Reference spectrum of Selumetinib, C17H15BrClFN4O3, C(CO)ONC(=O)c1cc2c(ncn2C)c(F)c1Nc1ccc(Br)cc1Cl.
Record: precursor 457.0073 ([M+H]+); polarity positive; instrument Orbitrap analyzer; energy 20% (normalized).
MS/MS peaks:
179.071 <14.7%>
301.042 <100.0%>
394.972 <25.1%> <C15H10BrClFN4O+>
457.008 <45.0%> <C17H16BrClFN4O3+>
